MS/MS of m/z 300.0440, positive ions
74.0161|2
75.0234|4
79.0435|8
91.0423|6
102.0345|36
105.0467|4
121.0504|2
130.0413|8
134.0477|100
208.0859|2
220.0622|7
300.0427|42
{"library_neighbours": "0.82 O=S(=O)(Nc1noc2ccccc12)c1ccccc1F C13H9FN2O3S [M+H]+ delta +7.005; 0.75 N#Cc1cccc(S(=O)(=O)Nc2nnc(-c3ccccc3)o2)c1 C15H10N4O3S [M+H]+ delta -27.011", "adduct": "[M+H]+", "formula": "C14H9N3O3S", "fragments": "134.0477 C7H6N2O+; 102.0345 C7H4N+; 91.0423 C6H5N+; 75.0234 C6H3+", "groups": "nitrile; sulfonamide; benzene ring", "smiles": "c1ccc(S(=O)(=O)Nc2noc3ccccc23)cc1C#N", "instrument": "Bruker timsTOF Pro 2", "collision_energy": "stepped 20/40/60 eV", "ccs": "167.8"}
